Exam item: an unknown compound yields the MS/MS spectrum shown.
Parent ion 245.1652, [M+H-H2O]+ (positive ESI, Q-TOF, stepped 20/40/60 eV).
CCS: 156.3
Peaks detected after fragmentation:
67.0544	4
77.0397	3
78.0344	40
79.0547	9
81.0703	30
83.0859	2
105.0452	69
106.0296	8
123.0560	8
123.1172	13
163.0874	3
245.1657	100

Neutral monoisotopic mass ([M+H-H2O]+): 245.1652 + 17.0033 = 262.1685 Da
10 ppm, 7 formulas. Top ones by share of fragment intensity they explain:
C15H22N2O2 +1.4 ppm, 100%
C12H23FN2O3 -3.0 ppm, 32%
C13H27O3P -4.9 ppm, 31%
C8H19FN8O +7.3 ppm, 47%
The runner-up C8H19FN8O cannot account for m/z 123.1172, which C15H22N2O2 explains as C9H15+.
C15H22N2O2 is favoured by the fragmentation data (+1.4 ppm; RDBE 6).
Proposed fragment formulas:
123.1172 C9H15+, loss of C6H6N2O
123.0560 C6H7N2O+, loss of C9H14
106.0296 C6H4NO+, loss of C9H17N
105.0452 C6H5N2+, loss of C9H16O
81.0703 C6H9+, loss of C9H12N2O
79.0547 C6H7+, loss of C9H14N2O
78.0344 C5H4N+, loss of C10H17NO
Annotation: CC(CO)(NC(=O)c1ccccn1)C1CCCCC1, C15H22N2O2
